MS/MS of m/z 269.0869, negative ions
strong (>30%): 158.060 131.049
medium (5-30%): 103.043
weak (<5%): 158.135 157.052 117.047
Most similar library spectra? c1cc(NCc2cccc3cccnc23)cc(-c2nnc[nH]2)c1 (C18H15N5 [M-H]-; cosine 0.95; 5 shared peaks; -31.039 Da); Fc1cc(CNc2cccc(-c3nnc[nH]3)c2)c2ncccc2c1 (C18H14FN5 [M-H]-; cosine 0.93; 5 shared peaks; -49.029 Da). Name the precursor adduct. [M-H]-. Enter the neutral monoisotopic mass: 270.0939. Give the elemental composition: C14H14N4S. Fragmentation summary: 158.060 C8H6N4-, 157.052 C8H5N4-, 103.043 C7H5N-. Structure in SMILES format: Cc1ccc(CNc2cccc(-c3nnc[nH]3)c2)s1. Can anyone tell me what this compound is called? N-[(5-methylthiophen-2-yl)methyl]-3-(4H-1,2,4-triazol-3-yl)aniline. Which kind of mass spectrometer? Bruker timsTOF Pro 2. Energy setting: 40 eV. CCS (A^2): 172.3.
